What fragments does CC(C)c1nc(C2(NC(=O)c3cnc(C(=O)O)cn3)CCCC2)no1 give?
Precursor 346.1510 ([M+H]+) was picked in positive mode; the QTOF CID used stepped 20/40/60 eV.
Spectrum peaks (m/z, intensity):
5 to 30%: 123.0199,151.0151,168.0413,190.0987,346.1521. over 30%: 109.0771,179.1191,234.0883.
CCS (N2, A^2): 184.8
